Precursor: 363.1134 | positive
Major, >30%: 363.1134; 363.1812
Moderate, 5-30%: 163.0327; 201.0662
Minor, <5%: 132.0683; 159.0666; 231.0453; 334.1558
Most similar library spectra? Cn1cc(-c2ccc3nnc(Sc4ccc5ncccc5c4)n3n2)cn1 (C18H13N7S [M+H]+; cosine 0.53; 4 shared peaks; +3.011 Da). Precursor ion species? [M+H]+. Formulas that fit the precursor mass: C17H14N8S (-0.2 ppm), C17H24Cl2O4 (+2.6 ppm), C15H26Cl2F2OS (+3.2 ppm), C12H18N4O9 (-3.5 ppm), C16H18F4N2OS (-4.1 ppm); 59 CHNOPSFCl formulas within 5 ppm. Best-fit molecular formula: C17H14N8S. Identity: c-Met inhibitor 1. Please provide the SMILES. Cn1cc(-c2ccc3nnc(Sc4ccc5nn(C)cc5c4)n3n2)cn1. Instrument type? Orbitrap ID-X. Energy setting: NCE 20%.
